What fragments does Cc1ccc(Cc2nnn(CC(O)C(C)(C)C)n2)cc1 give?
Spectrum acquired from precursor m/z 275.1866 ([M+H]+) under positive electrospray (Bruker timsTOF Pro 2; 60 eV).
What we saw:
77.0395	173 <C6H5+>
79.0551	158 <C6H7+>
91.0550	24 <C7H7+>
103.0552	161 <C8H7+>
105.0706	999 <C8H9+>
